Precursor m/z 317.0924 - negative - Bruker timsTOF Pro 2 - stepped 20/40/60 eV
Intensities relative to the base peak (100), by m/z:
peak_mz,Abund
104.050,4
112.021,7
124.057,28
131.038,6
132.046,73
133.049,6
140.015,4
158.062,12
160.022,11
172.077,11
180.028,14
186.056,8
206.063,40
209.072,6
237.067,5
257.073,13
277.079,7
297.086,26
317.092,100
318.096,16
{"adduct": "[M-H]-", "neutral_mass": "318.0991", "candidate_formulas": "C11H24ClO6P (-0.7 ppm), C14H14F4N2O2 (+1.7 ppm), C17H19O4P (-7.6 ppm), C10H21Cl2FN4O2 (-9.1 ppm); 66 CHNOPSFCl formulas within 10 ppm", "formula": "C14H14F4N2O2", "fragments": "297.086 C14H12F3N2O2-; 257.073 C14H10FN2O2-; 206.063 C11H9FNO2-; 180.028 C6H5F3NO2-; 160.022 C6H4F2NO2-; 158.062 C7H9FNO2-; 132.046 C8H6NO-; 124.057 C7H7FN-", "neutral_losses": "FH (hydrogen fluoride) to 297.086", "smiles": "Cc1ccc(F)c(NC(=O)C2CC(=O)N(CC(F)(F)F)C2)c1"}
